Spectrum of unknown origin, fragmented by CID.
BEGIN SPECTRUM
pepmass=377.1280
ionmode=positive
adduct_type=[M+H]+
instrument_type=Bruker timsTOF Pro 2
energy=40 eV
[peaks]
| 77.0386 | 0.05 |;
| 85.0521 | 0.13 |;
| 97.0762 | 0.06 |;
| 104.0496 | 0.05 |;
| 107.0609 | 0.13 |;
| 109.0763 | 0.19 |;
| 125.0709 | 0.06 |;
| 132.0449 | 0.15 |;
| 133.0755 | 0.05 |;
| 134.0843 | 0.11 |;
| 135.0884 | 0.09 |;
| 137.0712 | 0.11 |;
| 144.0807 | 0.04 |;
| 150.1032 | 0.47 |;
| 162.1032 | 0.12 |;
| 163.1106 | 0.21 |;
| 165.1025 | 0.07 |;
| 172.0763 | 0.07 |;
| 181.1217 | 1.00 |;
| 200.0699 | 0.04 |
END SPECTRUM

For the [M+H]+ case the neutral comes to 377.1280 - 1.0073 = 376.1207 Da.
formula_candidates=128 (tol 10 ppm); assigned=C17H20N4O4S; error=+0.5 ppm; rdbe=10
Assign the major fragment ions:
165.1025 C9H13N2O+, loss of C8H8N2O3S
162.1032 C9H12N3+, loss of C8H9NO4S
150.1032 C8H12N3+, loss of C9H9NO4S
137.0712 C7H9N2O+, loss of C10H12N2O3S
134.0843 C8H10N2+, loss of C9H11N2O4S
132.0449 C8H6NO+, loss of C9H15N3O3S
125.0709 C6H9N2O+, loss of C11H12N2O3S
109.0763 C6H9N2+, loss of C11H12N2O4S
107.0609 C6H7N2+, loss of C11H14N2O4S
Annotation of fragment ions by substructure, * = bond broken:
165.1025 *C1CCOC1c1cnn(CC)c1
132.0449 *Cc1noc2ccccc12
125.0709 *OC(*)c1cnn(CC)c1
109.0763 *C(*)c1cnn(CC)c1
Answer: 1-(1,2-benzoxazol-3-yl)-N-[(2R,3S)-2-(1-ethyl-1H-pyrazol-4-yl)oxolan-3-yl]methanesulfonamide; C17H20N4O4S; CCn1cc(C2OCCC2NS(=O)(=O)Cc2noc3ccccc23)cn1
